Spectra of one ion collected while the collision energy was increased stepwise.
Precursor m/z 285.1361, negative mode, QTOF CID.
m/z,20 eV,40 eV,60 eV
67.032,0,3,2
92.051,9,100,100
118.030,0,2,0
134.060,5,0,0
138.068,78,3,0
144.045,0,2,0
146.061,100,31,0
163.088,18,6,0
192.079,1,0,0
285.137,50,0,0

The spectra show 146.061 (C9H8NO-) as the strongest signal at low energy, with 92.051 (C6H6N-) taking its place at high energy.
Adduct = [M-H]-
Formula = C15H18N4O2
Smiles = C(=O)(CCNC(=O)C(C)n1cccn1)Nc1ccccc1
Name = N-[2-(phenylcarbamoyl)ethyl]-2-(1H-pyrazol-1-yl)propanamide
